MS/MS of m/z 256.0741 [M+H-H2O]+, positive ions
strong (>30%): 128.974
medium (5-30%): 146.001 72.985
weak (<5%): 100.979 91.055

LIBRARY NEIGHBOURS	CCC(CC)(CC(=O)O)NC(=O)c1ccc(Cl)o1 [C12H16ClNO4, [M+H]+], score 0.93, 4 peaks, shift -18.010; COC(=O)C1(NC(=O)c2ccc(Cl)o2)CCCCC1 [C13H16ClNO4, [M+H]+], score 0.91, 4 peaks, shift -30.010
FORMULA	C12H16ClNO4
PRECURSOR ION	C12H15ClNO3+
FRAGMENTS	146.001 C5H5ClNO2+; 128.974 C5H2ClO2+; 100.979 C4H2ClO+; 91.055 C7H7+; 72.985 C3H2Cl+
NAME	2-{[(5-chlorofuran-2-yl)formamido]methyl}-2-ethylbutanoic acid
SMILES	c1(C(=O)NCC(CC)(CC)C(=O)O)ccc(Cl)o1
INSTRUMENT	Bruker timsTOF Pro 2
COLLISION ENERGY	40 eV
CCS	159.6
